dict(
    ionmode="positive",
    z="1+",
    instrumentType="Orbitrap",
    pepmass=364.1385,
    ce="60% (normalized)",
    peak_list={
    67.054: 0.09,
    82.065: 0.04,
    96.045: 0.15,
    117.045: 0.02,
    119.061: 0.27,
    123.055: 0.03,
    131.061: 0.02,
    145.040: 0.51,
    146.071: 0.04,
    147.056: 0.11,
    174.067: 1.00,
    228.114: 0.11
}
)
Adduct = [M+H]+
Formula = C17H16F3N5O
Smiles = C(F)(F)(F)c1ccn(C2CCN(C(=O)c3cnc4ccccn34)CC2)n1
